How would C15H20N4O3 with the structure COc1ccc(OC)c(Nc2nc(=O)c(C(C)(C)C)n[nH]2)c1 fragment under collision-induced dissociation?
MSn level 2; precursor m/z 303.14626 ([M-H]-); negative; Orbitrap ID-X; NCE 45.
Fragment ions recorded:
pk 288.12036 3
pk 273.09710 26
pk 190.02420 13
pk 163.04987 100
pk 162.04193 3
pk 148.02654 29
pk 147.01859 6
